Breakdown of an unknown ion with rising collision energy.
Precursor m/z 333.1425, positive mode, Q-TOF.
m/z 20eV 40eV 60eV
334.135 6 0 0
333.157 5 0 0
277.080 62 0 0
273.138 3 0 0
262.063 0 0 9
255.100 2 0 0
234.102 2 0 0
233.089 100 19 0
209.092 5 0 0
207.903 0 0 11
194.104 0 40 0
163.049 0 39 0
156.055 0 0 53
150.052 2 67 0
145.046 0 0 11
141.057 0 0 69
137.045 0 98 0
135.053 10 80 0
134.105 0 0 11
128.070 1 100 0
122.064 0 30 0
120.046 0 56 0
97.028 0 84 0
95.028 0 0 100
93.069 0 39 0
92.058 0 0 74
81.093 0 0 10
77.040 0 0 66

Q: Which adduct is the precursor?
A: [M+Na]+
Q: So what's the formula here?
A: C15H22N2O5
Q: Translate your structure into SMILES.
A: Cc1cc(CNC(=O)C2(C(=O)OC(C)(C)C)CCCO2)no1
